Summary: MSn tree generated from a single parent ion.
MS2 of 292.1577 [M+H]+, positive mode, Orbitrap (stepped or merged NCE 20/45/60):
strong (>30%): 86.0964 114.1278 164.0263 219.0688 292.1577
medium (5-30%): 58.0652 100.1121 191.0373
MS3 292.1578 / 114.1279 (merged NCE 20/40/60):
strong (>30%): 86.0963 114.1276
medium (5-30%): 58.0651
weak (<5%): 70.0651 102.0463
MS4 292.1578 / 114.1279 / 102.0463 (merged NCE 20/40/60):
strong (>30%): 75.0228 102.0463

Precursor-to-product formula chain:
C16H23ClN3+, minus C9H7ClN2 gives C7H16N+
FORMULA: C16H22ClN3
SMILES: CCN(CC)CCCNc1ccnc2cc(Cl)ccc12
NAME: AQ-13 free base
